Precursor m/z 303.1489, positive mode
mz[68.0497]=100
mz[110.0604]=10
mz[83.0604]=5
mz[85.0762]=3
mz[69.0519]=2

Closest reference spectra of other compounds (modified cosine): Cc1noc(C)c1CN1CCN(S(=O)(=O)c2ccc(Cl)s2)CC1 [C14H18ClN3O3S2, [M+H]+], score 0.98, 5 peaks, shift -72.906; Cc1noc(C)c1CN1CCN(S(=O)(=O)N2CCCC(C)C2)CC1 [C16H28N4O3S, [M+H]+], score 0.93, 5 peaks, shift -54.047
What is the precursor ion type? [M+H]+
Neutral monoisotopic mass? 302.1413
Formula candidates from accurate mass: C12H22N4O3S (+1.2 ppm), C14H23ClF4 (-2.7 ppm), C7H17F3N8O2 (-3.4 ppm), C9H24Cl2N6O (+9.1 ppm); 31 CHNOPSFCl formulas within 10 ppm
What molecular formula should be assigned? C12H22N4O3S
Assigned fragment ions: 110.0604 C6H8NO+; 85.0762 C4H9N2+; 83.0604 C4H7N2+; 68.0497 C4H6N+
Identified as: 4-[(3,5-dimethyl-1,2-oxazol-4-yl)methyl]-N,N-dimethylpiperazine-1-sulfonamide
Putative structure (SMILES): Cc1noc(C)c1CN1CCN(S(=O)(=O)N(C)C)CC1
Which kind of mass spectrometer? Bruker timsTOF Pro 2
Energy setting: 60 eV
CCS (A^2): 165.4
